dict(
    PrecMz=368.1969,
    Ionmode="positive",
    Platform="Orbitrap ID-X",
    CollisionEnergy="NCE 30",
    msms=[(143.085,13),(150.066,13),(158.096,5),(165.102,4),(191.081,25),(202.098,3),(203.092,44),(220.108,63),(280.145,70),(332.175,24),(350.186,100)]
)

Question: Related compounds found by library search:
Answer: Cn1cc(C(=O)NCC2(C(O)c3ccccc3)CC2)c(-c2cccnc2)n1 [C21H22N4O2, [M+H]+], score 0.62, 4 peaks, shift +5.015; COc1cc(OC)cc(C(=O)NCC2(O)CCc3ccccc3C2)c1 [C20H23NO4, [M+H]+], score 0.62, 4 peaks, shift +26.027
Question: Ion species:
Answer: [M+H]+
Question: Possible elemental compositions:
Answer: C21H25N3O3 (+0.1 ppm), C16H26ClN7O (+2.4 ppm), C11H26FN9O2S (-4.9 ppm); 25 CHNOPSFCl formulas within 5 ppm
Question: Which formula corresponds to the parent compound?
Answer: C21H25N3O3
Question: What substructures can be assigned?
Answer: amide, alcohol, benzene ring, pyridine, piperidine
Question: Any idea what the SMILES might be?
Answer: CC(C)C(=O)Nc1cc(C(=O)N2CCC(O)(c3ccccc3)CC2)ccn1
